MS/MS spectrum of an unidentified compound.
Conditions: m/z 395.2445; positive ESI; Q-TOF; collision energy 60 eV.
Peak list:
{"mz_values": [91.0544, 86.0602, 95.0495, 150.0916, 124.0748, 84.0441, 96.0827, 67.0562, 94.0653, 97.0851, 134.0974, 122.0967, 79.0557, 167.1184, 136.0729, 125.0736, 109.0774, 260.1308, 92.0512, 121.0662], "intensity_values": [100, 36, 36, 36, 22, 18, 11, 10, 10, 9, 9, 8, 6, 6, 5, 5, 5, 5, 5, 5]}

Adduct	[M+H]+
Formula	C23H30N4O2
Smiles	c1ccc(Cn2nc(C)c(C3COCCN3C(=O)C=C3CCNCC3)c2C)cc1
